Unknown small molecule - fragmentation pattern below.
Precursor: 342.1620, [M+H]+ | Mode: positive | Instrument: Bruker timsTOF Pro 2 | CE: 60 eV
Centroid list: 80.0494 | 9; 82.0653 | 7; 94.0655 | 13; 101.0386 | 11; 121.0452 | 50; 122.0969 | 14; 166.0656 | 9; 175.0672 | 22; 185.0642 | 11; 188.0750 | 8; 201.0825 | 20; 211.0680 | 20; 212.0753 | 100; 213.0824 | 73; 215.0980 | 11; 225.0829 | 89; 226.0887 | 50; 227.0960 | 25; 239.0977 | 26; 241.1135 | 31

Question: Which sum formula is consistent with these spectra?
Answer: C19H20FN3O2
Question: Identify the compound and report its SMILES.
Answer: C=CC(O)C(=O)N1CCC(c2nccc(-c3ccc(F)cc3)n2)CC1
Question: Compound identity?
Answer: 1-{4-[4-(4-fluorophenyl)pyrimidin-2-yl]piperidin-1-yl}-2-hydroxybut-3-en-1-one
